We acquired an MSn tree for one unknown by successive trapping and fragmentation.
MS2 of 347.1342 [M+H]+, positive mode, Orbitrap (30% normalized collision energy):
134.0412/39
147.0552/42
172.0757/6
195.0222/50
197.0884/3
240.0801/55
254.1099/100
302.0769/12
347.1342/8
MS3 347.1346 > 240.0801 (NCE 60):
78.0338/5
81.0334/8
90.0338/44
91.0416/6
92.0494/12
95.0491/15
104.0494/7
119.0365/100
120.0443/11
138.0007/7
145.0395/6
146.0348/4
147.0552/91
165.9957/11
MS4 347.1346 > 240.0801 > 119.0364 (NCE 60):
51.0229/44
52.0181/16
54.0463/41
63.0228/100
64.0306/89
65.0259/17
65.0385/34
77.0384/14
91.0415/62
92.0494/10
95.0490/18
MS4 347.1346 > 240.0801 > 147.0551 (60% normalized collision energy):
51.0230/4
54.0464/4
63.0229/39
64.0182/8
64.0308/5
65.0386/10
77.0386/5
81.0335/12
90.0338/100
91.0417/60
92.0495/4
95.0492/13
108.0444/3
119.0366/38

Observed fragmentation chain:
C14H21F2N4O2S+ -(C4H7F2N)-> C10H14N3O2S+ -(C3H9N2OS)-> C7H5NO+
C14H21F2N4O2S+ -(C4H7F2N)-> C10H14N3O2S+ -(C2H7NOS)-> C8H7N2O+
Elemental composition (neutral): C14H20F2N4O2S
Output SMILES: CN=S(=O)(c1ccc(NC(=O)N2CCC(F)(F)C2)cc1)N(C)C
